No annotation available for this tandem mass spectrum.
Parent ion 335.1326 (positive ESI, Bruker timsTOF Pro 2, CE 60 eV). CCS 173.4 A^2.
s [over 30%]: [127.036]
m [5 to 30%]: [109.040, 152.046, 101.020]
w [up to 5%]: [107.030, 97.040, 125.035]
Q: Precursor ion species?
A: [M+H]+
Q: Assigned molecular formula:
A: C16H16F2N4O2
Q: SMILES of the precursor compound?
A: Cn1ccnc(NC(=O)N(Cc2c(F)cccc2F)C2CC2)c1=O
